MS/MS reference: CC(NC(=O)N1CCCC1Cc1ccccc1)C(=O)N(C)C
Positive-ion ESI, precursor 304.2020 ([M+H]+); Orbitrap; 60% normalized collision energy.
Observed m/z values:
# small peaks
145.101 [C11H13+], 160.112 [C11H14N+]
# mid-size peaks
117.070 [C9H9+], 70.065 [C4H8N+], 143.086 [C11H11+]
# big peaks
188.107 [C12H14NO+], 91.054 [C7H7+], 170.097 [C12H12N+]
